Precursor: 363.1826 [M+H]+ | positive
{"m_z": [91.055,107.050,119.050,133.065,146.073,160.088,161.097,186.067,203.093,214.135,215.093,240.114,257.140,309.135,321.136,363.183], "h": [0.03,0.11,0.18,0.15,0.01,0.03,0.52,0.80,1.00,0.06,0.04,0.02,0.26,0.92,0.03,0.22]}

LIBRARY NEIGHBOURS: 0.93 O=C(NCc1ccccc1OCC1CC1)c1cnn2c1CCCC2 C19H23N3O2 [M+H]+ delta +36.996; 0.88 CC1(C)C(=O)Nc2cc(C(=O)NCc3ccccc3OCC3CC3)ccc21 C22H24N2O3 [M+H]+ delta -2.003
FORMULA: C21H22N4O2
PRECURSOR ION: C21H23N4O2+
FRAGMENTS: 309.135 C17H17N4O2+, 203.093 C10H11N4O+, 186.067 C10H8N3O+
DIAGNOSTIC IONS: 91.055 = benzyl/tropylium
SMILES: Cn1cnc(-c2ccc(C(=O)NCc3ccccc3OCC3CC3)cc2)n1
INSTRUMENT: Bruker timsTOF Pro 2
COLLISION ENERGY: 20 eV
CCS: 195.8
